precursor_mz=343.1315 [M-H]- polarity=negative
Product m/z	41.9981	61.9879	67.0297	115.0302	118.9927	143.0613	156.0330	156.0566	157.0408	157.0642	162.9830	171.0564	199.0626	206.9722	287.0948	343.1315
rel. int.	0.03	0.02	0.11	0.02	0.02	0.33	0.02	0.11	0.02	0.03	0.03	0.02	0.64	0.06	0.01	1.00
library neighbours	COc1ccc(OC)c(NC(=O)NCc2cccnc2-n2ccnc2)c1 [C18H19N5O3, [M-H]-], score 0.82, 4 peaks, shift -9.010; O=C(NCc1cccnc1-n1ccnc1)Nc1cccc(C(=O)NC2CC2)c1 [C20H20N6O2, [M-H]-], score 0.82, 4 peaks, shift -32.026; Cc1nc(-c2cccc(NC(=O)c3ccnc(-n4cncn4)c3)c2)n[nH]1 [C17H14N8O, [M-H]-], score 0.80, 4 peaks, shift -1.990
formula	C19H16N6O
diagnostic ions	41.9981 = cyanate
smiles	Cc1nc(-c2cccc(NC(=O)c3ccc(-n4ccnc4)cc3)c2)n[nH]1
instrument	Orbitrap ID-X
collision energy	NCE 20/45/60 merged
